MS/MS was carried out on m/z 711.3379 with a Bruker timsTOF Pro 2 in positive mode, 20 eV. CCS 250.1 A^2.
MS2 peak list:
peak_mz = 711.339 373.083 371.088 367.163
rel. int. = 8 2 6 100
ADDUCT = [2M+Na]+
FORMULA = C19H24N2O4
